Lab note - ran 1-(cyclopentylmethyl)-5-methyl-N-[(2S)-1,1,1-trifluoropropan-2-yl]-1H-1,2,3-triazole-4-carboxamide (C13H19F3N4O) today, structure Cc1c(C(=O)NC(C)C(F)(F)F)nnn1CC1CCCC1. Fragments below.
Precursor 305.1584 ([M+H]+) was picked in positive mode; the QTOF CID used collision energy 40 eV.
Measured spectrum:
[
picco 83.086: 100 C6H11+
picco 91.055: 3
picco 95.085: 2
picco 110.035: 9 C4H4N3O+
picco 124.112: 6
picco 136.112: 5
picco 192.113: 2 C10H14N3O+
]
CCS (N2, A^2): 170.9
